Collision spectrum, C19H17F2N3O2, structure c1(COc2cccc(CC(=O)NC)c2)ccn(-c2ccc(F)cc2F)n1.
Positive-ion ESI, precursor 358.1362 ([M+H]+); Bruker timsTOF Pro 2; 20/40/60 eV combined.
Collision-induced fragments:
193.0584 = 100%
299.1001 = 17%
153.0395 = 15%
166.0474 = 12%
327.0947 = 11%
140.0316 = 10%
358.1372 = 10%
146.0415 = 4%
Collision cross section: 171.7
